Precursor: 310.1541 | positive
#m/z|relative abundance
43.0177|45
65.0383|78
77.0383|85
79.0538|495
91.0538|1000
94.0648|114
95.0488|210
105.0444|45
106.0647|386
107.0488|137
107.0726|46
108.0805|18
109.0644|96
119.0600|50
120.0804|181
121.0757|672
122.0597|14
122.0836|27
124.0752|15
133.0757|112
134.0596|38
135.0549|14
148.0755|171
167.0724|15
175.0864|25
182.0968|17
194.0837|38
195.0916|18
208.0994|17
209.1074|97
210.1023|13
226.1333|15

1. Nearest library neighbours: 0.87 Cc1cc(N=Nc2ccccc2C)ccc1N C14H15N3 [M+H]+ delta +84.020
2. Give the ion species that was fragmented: [M+H]+
3. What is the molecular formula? C18H19N3O2
4. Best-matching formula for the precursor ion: C18H20N3O2+
5. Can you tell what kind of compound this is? Organoheterocyclic compounds / Azobenzenes
6. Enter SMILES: CC(=O)N(C(C)=O)c1ccc(N=Nc2ccccc2C)cc1C
7. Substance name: Diacetazotol
8. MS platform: Orbitrap ID-X
9. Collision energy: NCE 60%
